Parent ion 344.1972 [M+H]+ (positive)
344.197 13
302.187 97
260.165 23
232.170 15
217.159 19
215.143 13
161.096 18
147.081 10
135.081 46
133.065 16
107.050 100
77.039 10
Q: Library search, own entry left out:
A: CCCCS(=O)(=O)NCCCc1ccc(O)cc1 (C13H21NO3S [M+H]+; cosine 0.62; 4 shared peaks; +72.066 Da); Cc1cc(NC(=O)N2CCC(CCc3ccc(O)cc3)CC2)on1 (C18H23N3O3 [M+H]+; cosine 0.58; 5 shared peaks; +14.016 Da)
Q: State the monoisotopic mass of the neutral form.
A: 343.1896
Q: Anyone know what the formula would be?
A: C19H25N3O3
Q: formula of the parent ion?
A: C19H26N3O3+
Q: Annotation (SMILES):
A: CCOc1ccc(CCC2CCN(C(=O)c3noc(C)n3)CC2)cc1
Q: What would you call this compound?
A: 4-[2-(4-ethoxyphenyl)ethyl]-1-(5-methyl-1,2,4-oxadiazole-3-carbonyl)piperidine
Q: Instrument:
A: Bruker timsTOF Pro 2
Q: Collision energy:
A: 20/40/60 eV combined
Q: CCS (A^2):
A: 188.8
